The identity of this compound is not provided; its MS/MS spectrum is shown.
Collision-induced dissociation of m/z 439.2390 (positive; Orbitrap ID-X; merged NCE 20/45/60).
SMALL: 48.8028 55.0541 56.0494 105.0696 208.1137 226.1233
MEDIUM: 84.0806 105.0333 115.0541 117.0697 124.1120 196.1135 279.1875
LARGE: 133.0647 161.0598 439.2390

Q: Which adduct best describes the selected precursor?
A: [M+H]+
Q: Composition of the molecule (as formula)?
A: C26H31FN2O3
Q: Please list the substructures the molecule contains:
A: amide; ketone; tertiary amine; benzene ring; piperidine; aryl fluoride
Q: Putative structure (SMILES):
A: c1ccc(F)c(OC2CCN(C3CCN(C(=O)CCC(=O)c4ccccc4)CC3)CC2)c1
